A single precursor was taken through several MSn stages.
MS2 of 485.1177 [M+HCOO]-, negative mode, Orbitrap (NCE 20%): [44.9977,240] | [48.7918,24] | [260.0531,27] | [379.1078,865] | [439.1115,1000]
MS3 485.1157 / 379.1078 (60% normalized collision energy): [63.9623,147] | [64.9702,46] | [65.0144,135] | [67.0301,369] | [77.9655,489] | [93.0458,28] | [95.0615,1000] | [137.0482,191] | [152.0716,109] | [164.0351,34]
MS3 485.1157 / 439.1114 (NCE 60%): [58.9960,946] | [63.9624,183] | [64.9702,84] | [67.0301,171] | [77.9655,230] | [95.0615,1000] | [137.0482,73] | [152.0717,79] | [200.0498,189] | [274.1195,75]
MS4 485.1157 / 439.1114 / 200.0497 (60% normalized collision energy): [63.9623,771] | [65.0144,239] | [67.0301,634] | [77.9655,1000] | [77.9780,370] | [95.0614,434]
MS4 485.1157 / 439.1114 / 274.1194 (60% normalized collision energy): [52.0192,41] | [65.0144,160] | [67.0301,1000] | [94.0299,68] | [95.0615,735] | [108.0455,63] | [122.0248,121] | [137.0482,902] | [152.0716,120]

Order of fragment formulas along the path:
C19H25N4O7S2-, minus C3H6O2S gives C16H19N4O5S-
C19H25N4O7S2-, minus CH2O2 gives C18H23N4O5S2-, minus C11H13NO3S gives C7H10N3O2S-
C19H25N4O7S2-, minus CH2O2 gives C18H23N4O5S2-, minus C4H7NO2S2 gives C14H16N3O3-
Which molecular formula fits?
C18H24N4O5S2
Candidate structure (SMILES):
CCn1cc(C(=O)Nc2cc(OC)cc(OC)c2)c(S(=O)(=O)N2CCSCC2)n1
Compound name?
N-(3,5-DIMETHOXYPHENYL)-1-ETHYL-3-(THIOMORPHOLINE-4-SULFONYL)-1H-PYRAZOLE-4-CARBOXAMIDE
